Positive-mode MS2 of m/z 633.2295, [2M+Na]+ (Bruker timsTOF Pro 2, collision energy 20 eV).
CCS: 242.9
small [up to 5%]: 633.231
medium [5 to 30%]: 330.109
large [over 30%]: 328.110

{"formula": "C15H19N3O2S"}
